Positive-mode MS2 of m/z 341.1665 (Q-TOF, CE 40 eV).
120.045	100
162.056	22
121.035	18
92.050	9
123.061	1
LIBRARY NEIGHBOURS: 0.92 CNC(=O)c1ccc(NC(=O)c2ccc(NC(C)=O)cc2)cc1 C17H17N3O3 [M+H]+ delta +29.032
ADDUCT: [M+H]+
FORMULA: C20H21FN2O2
SMILES: CC(=O)Nc1ccc(C(=O)N(CCc2cccc(F)c2)C2CC2)cc1
